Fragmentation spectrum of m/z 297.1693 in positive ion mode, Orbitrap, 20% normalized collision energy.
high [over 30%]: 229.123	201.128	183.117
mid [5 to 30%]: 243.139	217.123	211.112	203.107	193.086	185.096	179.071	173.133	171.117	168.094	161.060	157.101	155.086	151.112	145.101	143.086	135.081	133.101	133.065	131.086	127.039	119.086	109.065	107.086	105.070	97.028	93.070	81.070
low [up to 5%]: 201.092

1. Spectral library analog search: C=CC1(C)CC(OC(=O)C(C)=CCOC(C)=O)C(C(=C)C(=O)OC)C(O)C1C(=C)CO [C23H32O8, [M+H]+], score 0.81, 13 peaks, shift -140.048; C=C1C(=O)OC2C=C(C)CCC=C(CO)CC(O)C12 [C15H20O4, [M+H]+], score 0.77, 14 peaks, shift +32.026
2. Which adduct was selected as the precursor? [M+H]+
3. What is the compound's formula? C16H24O5
4. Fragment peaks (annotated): 229.123 C15H17O2+, 211.112 C15H15O+, 201.128 C14H17O+, 183.117 C14H15+, 173.133 C13H17+, 157.101 C12H13+, 143.086 C11H11+, 107.086 C8H11+
5. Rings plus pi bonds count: 5
6. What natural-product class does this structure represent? Terpenoids; Sesquiterpenoids; Elemane sesquiterpenoids
7. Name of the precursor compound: METHYL 2-[4-ETHENYL-2,6-DIHYDROXY-3-(3-HYDROXYPROP-1-EN-2-YL)-4-METHYLCYCLOHEXYL]PROP-2-ENOATE
8. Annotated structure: C=CC1(C)CC(O)C(C(=C)C(=O)OC)C(O)C1C(=C)CO
9. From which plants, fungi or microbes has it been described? Centaurea aspera
